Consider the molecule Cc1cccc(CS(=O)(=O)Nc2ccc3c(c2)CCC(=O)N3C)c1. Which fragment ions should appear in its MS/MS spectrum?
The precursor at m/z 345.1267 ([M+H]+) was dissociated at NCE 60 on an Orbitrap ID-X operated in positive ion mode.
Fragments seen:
large, >30%:
161.0707 [C9H9N2O+] 176.0942 [C10H12N2O+]
medium, 5-30%:
133.0758 [C8H9N2+] 140.0260 154.0495
small, <5%:
105.0696 [C8H9+] 136.0390 149.0831 [C9H11NO+] 175.0864 [C10H11N2O+]
